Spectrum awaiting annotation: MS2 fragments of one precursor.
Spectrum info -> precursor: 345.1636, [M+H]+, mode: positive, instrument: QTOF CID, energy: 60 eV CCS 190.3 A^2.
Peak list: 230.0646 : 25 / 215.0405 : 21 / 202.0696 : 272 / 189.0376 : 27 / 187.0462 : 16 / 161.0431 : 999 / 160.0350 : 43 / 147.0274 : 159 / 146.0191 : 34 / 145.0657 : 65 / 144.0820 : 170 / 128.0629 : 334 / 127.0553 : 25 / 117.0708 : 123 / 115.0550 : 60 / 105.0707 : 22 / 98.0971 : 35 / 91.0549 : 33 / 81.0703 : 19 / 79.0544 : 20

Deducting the [M+H]+ adduct from the precursor gives 345.1636 - 1.0073 = 344.1563 Da.
Formula: C19H24N2O2S, +1.4 ppm, RDBE 9 (one of 64 candidates at 10 ppm).
Consistent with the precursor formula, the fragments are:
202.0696 C12H12NS+, loss of C7H13NO2
98.0971 C6H12N+, loss of C13H13NO2S
91.0549 C7H7+, loss of C12H18N2O2S
Observed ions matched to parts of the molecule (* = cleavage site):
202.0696 *Cc1sc(C)nc1-c1ccc(C)cc1
98.0971 *C1CN(*)CC1CC
91.0549 *c1ccc(C)cc1
Best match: CCC1CN(C(=O)Cc2sc(C)nc2-c2ccc(C)cc2)CC1O [C19H24N2O2S]
